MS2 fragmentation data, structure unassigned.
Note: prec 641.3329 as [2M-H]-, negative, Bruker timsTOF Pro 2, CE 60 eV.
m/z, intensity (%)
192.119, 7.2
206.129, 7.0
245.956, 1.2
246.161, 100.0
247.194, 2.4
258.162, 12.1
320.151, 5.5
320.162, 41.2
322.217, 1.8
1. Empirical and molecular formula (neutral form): C16H23N3O4
2. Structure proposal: Cc1ccc(C(=O)N2CCN(C3(C(=O)O)CCOC3)CC2)n1C
3. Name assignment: 3-[4-(1,5-dimethyl-1H-pyrrole-2-carbonyl)piperazin-1-yl]oxolane-3-carboxylic acid
